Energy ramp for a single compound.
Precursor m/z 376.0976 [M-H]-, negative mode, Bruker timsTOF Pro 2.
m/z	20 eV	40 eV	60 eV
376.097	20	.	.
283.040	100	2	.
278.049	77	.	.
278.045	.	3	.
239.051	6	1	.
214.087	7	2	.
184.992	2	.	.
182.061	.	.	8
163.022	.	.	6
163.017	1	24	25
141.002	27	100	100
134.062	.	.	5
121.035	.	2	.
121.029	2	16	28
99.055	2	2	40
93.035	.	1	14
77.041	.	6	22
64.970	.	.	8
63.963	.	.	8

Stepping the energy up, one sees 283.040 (C11H11N2O5S-) lose its lead to 141.002 (C6H5O2S-).
Write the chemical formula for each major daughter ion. 283.040 C11H11N2O5S-; 278.049 C13H12NO4S-; 163.017 C4H7N2O3S-; 141.002 C6H5O2S-; 121.029 C7H5O2-; 99.055 C4H7N2O-; 93.035 C6H5O-; 77.041 C6H5-
Molecular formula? C17H19N3O5S
Annotated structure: C(=O)(c1cccc(S(=O)(=O)N2CCNC(=O)C2)c1)N1CCOCC1C#C
